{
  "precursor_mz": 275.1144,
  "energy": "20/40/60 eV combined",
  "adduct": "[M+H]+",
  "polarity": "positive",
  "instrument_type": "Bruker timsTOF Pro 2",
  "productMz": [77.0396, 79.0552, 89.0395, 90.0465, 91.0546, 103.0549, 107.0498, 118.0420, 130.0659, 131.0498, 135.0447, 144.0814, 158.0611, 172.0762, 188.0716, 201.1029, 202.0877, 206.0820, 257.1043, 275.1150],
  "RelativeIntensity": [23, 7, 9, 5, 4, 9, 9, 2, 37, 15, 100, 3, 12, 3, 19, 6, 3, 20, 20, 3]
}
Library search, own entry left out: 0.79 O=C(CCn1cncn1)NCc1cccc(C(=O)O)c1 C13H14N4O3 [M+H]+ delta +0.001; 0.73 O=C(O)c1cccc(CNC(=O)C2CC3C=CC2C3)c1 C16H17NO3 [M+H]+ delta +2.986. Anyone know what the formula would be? C13H14N4O3. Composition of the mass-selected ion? C13H15N4O3+. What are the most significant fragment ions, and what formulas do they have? 257.1043 C13H13N4O2+; 206.0820 C11H12NO3+; 135.0447 C8H7O2+; 130.0659 C9H8N+; 77.0396 C6H5+. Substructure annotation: carboxylic acid; amide; benzene ring. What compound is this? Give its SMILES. C(NC(=O)CCn1ccnn1)c1cccc(C(=O)O)c1. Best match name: 3-{[3-(1H-1,2,3-triazol-1-yl)propanamido]methyl}benzoic acid.
